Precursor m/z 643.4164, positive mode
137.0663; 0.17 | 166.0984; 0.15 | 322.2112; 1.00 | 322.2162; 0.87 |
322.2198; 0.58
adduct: [2M+H]+
neutral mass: 321.2052
formula: C17H27N3O3
smiles: CCOC1CC(O)C12CCN(C(=O)c1cc(C(C)C)[nH]n1)CC2
instrument: Bruker timsTOF Pro 2
collision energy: 40 eV
ccs: 278.3
